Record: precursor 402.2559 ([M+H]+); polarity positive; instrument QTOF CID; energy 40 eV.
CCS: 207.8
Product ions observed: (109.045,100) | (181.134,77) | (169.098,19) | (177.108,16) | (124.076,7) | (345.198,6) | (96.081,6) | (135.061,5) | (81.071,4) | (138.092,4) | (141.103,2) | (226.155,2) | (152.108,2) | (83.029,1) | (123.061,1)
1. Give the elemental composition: C23H32FN3O2
2. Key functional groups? amide, tertiary amine, benzene ring, piperidine, aryl fluoride
3. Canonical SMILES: O=C(CN1CCC(C(=O)NC2CC2)CC1)NC(c1ccc(F)cc1)C1CCCC1
